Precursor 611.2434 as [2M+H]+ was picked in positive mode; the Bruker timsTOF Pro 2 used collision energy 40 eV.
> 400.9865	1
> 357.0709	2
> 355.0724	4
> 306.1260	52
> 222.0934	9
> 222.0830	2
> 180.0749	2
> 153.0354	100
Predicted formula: C15H16FN3O3
Structure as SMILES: COc1ccc(C(=O)N2CCCC2c2noc(C)n2)c(F)c1
